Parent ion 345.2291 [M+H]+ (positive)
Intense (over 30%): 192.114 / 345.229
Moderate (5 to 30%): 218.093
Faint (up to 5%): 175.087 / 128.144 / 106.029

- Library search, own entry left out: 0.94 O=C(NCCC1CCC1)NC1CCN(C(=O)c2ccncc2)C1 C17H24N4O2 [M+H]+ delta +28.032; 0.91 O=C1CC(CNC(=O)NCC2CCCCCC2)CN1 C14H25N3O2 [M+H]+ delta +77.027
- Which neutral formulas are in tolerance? C12H28N10S (-0.3 ppm), C19H28N4O2 (+1.7 ppm), C24H28N2 (-10.0 ppm); 24 CHNOPSFCl formulas within 10 ppm
- State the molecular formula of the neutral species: C19H28N4O2
- Write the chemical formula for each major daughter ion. 218.093 C11H12N3O2+, 192.114 C10H14N3O+
- Known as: 1-(2-cyclohexylethyl)-3-[1-(pyridine-4-carbonyl)pyrrolidin-3-yl]urea
- Tentative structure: O=C(NCCC1CCCCC1)NC1CCN(C(=O)c2ccncc2)C1
- Instrument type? Bruker timsTOF Pro 2
- Which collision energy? 20 eV
- Collision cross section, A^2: 194.9
